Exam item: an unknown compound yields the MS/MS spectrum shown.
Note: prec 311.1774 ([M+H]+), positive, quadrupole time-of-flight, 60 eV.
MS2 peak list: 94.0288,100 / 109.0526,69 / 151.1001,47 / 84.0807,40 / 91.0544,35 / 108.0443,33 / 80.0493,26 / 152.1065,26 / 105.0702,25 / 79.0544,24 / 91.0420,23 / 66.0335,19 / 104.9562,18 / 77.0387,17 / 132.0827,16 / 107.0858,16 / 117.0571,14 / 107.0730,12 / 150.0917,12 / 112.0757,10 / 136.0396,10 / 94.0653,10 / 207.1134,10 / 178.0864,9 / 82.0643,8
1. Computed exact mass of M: 310.1693
2. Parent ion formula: C16H24FN2O3+
3. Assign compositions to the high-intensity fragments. 109.0526 C6H7NO+; 108.0443 C6H6NO+; 94.0288 C5H4NO+; 84.0807 C5H10N+; 80.0493 C5H6N+
4. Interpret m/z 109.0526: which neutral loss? C10H17FNO2
5. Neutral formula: C16H23FN2O3
6. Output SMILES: CC(C)Cc1cc(C(=O)N2CCCC(F)(CO)C2)cc(O)n1
